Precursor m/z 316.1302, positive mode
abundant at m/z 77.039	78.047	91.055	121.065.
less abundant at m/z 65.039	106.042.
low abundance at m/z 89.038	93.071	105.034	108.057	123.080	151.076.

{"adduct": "[M+H]+", "neutral_mass": "315.1219", "candidate_formulas": "C19H16F3N (-1.8 ppm), C16H17N3O4 (+3.2 ppm), C11H23FNO6P (-5.6 ppm), C11H26ClN3OS2 (+7.4 ppm), C10H26N3O2PS2 (+8.0 ppm); 44 CHNOPSFCl formulas within 10 ppm", "formula": "C16H17N3O4", "fragments": "121.065 C8H9O+; 91.055 C7H7+; 77.039 C6H5+", "diagnostic_ions": "91.055 = benzyl/tropylium; 77.039 = phenyl", "rdbe": "10", "smiles": "COc1ccc(OC)c(CNc2nnc(-c3ccoc3C)o2)c1", "instrument": "Bruker timsTOF Pro 2", "collision_energy": "60 eV", "ccs": "175.6"}
